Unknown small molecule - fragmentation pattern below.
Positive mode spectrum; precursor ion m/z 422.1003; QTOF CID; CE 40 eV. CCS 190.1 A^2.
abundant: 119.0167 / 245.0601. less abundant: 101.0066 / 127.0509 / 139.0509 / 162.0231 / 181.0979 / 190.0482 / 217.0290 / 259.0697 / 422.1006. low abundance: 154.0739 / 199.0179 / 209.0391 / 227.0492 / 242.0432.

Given [M+H]+, one obtains M = 422.1003 - 1.0073 = 421.0930 Da.
Accurate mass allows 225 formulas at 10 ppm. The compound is C16H18F3N3O5S (+2.6 ppm, 8 rings plus double bonds).
Given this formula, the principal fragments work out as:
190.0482 C8H7F3NO+, loss of C8H12N2O4S
119.0167 C4H7O2S+, loss of C12H12F3N3O3
Parts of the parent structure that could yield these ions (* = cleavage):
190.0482 *CN(*)c1cccc(OC(F)(F)F)c1
119.0167 *CC1CS(=O)(=O)C1
Best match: O=C(NCC1CS(=O)(=O)C1)NC1CCN(c2cccc(OC(F)(F)F)c2)C1=O [C16H18F3N3O5S]
